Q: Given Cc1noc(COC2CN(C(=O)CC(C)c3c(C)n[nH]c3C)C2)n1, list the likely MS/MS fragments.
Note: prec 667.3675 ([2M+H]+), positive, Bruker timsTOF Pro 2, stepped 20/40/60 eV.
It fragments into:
strong (>30%): 123.0921 334.1880
medium (5-30%): 165.1027
weak (<5%): 212.1050
CCS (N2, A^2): 241.7
